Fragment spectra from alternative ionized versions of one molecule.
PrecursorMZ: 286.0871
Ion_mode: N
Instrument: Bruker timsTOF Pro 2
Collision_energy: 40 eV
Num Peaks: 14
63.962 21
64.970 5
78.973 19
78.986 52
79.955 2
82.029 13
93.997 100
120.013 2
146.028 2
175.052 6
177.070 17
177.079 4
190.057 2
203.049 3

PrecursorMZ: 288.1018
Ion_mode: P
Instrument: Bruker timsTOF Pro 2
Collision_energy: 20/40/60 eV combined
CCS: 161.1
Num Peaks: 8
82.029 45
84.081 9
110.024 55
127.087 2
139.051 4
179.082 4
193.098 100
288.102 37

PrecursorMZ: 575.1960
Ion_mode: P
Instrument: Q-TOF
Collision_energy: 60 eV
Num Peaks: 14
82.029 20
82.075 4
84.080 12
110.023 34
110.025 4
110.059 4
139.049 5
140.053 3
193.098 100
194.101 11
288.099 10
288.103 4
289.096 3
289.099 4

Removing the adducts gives 287.0944 from 286.0871 as [M-H]-, 287.0945 from 288.1018 as [M+H]+, 287.0944 from 575.1960 as [2M+H]+.
1. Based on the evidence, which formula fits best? C11H17N3O4S
2. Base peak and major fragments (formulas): from the [M-H]- precursor, 177.070 C6H13N2O2S-, 93.997 CH4NO2S-, 78.986 CH3O2S-, 78.973 HNO2S-, 63.962 O2S-
3. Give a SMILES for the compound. Cc1cc(C(=O)N2CCCC(NS(C)(=O)=O)C2)on1
